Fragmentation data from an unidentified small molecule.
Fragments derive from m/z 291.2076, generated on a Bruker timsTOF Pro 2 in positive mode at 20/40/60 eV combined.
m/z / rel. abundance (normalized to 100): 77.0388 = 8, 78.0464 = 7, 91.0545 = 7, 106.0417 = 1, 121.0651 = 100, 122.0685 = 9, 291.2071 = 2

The [M+H]+ assignment implies a neutral mass of 291.2076 - 1.0073 = 290.2003 Da.
9 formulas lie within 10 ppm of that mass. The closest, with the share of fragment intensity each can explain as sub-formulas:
C10H26N8S +0.7 ppm, 6%
C14H27FN2O3 -0.9 ppm, 7%
C17H26N2O2 +3.1 ppm, 93%
C12H27ClN6 +6.0 ppm, 77%
C12H24F2N6 -9.4 ppm, 81%
Top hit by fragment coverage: C17H26N2O2 [+3.1 ppm, RDBE 6]
Identify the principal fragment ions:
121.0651 C8H9O+, loss of C9H18N2O; methoxybenzyl
91.0545 C7H7+, loss of C10H20N2O2; benzyl/tropylium
78.0464 C6H6+, loss of C11H21N2O2
77.0388 C6H5+, loss of C11H22N2O2; phenyl
Match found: C17H26N2O2 / C1CCC(NC(=O)CCNCc2ccc(OC)cc2)CC1
